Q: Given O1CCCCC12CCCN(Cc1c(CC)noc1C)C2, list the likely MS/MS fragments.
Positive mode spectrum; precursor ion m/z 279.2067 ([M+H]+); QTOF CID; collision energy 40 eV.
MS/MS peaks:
mz_array: [84.081, 96.045, 96.081, 110.098, 124.076, 138.128, 154.123, 156.139]
intensity_array: [2.4, 100.0, 4.7, 3.8, 4.4, 9.3, 2.6, 84.1]
ion: ["C5H10N+", "C5H6NO+", "C6H10N+", "C7H12N+", "C7H10NO+", "C9H16N+", "C9H16NO+", "C9H18NO+"]
Collision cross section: 165.7
